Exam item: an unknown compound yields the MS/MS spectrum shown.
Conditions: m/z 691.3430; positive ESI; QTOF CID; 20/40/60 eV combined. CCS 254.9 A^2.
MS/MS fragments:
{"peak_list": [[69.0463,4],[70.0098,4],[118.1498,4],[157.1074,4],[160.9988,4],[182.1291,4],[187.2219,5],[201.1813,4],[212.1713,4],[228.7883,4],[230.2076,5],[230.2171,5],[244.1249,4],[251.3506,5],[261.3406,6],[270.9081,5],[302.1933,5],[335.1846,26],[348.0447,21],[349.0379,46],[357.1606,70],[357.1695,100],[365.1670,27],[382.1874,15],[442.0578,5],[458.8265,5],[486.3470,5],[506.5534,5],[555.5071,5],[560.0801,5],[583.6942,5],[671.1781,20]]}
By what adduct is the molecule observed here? [2M+Na]+. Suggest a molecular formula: C15H22N6O3. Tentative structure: CCn1cc(OC2COCC2NC(=O)c2nn(CC)nc2C)cn1.
